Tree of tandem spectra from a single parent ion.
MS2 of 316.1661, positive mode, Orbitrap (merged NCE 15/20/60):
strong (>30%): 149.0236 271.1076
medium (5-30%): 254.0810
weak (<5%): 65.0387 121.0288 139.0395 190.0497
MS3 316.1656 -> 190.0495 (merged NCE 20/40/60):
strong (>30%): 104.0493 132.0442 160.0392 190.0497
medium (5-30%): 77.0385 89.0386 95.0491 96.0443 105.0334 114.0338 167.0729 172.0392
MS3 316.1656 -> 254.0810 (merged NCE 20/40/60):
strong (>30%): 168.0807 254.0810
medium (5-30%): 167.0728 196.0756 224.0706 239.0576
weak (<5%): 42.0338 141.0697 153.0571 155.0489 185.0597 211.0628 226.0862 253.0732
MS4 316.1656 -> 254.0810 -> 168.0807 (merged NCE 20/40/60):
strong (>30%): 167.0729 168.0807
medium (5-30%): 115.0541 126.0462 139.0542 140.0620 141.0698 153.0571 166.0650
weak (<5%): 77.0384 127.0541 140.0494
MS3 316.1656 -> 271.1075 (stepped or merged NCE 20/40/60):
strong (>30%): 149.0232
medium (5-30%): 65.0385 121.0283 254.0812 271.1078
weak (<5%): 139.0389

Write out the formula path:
C17H22N3O3+ -(C7H14N2)-> C10H8NO3+
C17H22N3O3+ -(C2H10N2)-> C15H12NO3+
C17H22N3O3+ -(C2H7N)-> C15H15N2O3+
Adduct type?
[M+H]+
Elemental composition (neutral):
C17H21N3O3
Deduced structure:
CN(C)C(CNC(=O)c1ccc2c(c1)OCO2)c1cccn1C
